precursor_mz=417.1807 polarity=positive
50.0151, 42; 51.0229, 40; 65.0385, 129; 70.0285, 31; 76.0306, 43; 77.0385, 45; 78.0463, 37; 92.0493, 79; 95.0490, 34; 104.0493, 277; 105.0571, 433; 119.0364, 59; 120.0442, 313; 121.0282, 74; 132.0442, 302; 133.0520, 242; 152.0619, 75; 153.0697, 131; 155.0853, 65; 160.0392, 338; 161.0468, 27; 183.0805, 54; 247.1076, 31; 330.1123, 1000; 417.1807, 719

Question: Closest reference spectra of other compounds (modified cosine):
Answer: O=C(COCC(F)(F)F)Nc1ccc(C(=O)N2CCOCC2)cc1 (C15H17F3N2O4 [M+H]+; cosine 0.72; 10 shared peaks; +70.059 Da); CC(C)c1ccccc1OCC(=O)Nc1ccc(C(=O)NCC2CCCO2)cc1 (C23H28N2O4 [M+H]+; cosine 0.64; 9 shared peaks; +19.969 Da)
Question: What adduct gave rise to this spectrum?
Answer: [M+H]+
Question: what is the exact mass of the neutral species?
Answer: 416.1736
Question: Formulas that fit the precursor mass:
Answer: C25H24N2O4 (-0.4 ppm), C15H22F2N8O4 (+0.5 ppm), C15H25FN8O3S (-4.8 ppm); 74 CHNOPSFCl formulas within 5 ppm
Question: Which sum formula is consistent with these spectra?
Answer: C25H24N2O4
Question: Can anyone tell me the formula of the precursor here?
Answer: C25H25N2O4+
Question: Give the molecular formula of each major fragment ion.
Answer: 330.1123 C21H16NO3+; 160.0392 C9H6NO2+; 105.0571 C7H7N+
Question: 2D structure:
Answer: O=C(COc1ccc(-c2ccccc2)cc1)Nc1ccc(C(=O)N2CCOCC2)cc1
Question: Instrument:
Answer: Orbitrap ID-X, MSn scans merged into one pseudo-MS2
Question: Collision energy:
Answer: merged NCE 20/30/40/45/60
